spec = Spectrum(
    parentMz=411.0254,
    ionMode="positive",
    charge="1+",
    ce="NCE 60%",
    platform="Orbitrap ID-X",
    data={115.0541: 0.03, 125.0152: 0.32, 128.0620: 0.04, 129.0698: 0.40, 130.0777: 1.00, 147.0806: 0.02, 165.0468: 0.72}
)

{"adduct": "[M+H]+", "precursor_ion": "C19H18Cl3N2S+", "diagnostic_ions": "125.0152 = chlorobenzyl", "formula": "C19H17Cl3N2S", "rdbe": "11", "smiles": "Clc1cccc(Cl)c1SC(CCc1ccc(Cl)cc1)Cn1ccnc1", "name": "Butoconazole"}
